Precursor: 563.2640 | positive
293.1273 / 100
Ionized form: [2M+Na]+
Top-ranked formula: C16H18N2O2
Elemental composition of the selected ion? C32H36N4NaO4+
Instrument: Bruker timsTOF Pro 2
Collision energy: 20/40/60 eV combined
Collision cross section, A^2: 249.5
